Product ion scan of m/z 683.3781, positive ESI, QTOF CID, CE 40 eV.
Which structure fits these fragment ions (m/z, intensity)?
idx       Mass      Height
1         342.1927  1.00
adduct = [2M+H]+
formula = C18H23N5O2
rdbe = 10
smiles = O(C)c1ccccc1C1(CNC(=O)C2Cn3c(C)nnc3CN2)CC1
